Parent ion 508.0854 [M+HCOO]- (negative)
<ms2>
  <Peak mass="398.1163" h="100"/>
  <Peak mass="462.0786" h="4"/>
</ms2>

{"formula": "C20H21N3O6S2", "precursor_ion": "C21H22N3O8S2-", "class": "Benzenoids > Benzene and substituted derivatives > Sulfanilides", "smiles": "COc1ccc(N2C(=O)CCS2(=O)=O)cc1S(=O)(=O)NCCc1c[nH]c2ccccc12", "instrument": "Orbitrap ID-X", "collision_energy": "NCE 15"}
